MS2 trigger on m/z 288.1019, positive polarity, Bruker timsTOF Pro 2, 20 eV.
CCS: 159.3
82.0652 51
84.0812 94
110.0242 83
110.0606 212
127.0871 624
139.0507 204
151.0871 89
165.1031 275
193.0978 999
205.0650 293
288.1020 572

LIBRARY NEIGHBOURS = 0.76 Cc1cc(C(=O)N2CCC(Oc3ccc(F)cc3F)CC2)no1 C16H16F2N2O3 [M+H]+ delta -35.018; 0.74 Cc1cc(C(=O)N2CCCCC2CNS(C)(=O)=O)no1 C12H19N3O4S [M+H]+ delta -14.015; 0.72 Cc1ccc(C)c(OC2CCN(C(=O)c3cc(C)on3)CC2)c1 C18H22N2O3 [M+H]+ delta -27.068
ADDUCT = [M+H]+
NEUTRAL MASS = 287.0940
FORMULA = C11H17N3O4S
SMILES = Cc1cc(C(=O)N2CCCC(NS(C)(=O)=O)C2)no1
NAME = N-[1-(5-methyl-1,2-oxazole-3-carbonyl)piperidin-3-yl]methanesulfonamide
